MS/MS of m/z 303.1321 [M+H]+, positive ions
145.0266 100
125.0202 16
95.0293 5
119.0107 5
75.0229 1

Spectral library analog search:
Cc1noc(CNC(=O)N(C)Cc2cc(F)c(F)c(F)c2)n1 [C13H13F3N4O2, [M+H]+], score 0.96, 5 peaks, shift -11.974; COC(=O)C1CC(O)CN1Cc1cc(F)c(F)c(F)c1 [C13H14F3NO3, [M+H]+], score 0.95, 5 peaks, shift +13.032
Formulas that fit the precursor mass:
C16H21ClF2O (-0.3 ppm), C14H17F3N2O2 (+2.0 ppm), C19H20ClF (+3.5 ppm), C11H18N4O6 (+7.2 ppm); 38 CHNOPSFCl formulas within 10 ppm
Candidate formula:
C14H17F3N2O2
Annotate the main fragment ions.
145.0266 C7H4F3+; 125.0202 C7H3F2+; 95.0293 C6H4F+
Write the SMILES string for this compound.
COCC1(C(N)=O)CCCN1Cc1cc(F)c(F)c(F)c1
Instrument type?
Bruker timsTOF Pro 2
Energy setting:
60 eV
CCS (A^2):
164.0
